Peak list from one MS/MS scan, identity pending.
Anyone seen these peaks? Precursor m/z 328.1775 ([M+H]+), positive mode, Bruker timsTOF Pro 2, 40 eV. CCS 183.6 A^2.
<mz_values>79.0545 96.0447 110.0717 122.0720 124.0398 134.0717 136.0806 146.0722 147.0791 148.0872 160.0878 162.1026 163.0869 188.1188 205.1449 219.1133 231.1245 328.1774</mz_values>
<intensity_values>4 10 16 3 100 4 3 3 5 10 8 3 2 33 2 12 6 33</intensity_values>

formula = C17H21N5O2
smiles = CCc1nc(C(=O)N2CC3CCC(C2)N3c2cc(C)ncn2)co1
